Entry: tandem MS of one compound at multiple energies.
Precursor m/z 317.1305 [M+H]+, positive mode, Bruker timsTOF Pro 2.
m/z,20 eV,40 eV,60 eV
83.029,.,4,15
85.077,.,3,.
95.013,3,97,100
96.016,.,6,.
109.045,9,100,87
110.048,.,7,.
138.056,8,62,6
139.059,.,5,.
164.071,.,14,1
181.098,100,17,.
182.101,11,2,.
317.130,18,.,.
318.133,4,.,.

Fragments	109.045 C7H6F+, 95.013 C5H3O2+
Formula	C17H17FN2O3
Smiles	O=C(Cc1ccccc1F)N1CCN(C(=O)c2ccco2)CC1
Name	2-(2-fluorophenyl)-1-[4-(furan-2-carbonyl)piperazin-1-yl]ethan-1-one
